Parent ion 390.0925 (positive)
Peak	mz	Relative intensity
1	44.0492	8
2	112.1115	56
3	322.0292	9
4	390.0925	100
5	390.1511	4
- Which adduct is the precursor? [M+H]+
- Predicted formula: C16H24INO2
- Does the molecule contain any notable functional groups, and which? secondary amine, benzene ring
- Compound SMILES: O(CCNC1CCCC1)CCOc1ccc(C)cc1I
- Instrument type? Orbitrap ID-X
- CE: 20% (normalized)
